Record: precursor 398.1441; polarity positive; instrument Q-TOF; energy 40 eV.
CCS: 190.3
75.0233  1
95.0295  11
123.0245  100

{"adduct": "[M+H]+", "formula": "C19H24FNO5S", "fragments": "123.0245 C7H4FO+; 95.0295 C6H4F+", "groups": "ester, amide, sulfone, benzene ring, aryl fluoride", "smiles": "C1CCCCC1N(C(=O)COC(=O)c1ccc(F)cc1)C1CCS(=O)(=O)C1"}
